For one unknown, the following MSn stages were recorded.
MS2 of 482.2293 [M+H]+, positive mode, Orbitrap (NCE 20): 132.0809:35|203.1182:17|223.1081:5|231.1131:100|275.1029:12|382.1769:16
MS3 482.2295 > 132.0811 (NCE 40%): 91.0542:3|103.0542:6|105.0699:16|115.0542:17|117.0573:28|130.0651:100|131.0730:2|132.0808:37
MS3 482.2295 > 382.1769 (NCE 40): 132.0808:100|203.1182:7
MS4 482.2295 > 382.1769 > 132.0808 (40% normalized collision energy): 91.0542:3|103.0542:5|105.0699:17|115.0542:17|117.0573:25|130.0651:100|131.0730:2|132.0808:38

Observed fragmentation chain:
C26H32N3O6+ -(C17H22N2O6)-> C9H10N+
C26H32N3O6+ -(C5H8O2)-> C21H24N3O4+ -(C12H14N2O4)-> C9H10N+
Q: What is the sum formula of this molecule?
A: C26H31N3O6
Q: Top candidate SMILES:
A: CC(NC(=O)C1Cc2ccccc2CN1C(=O)OC(C)(C)C)C(=O)Nc1ccc2c(c1)OCCO2
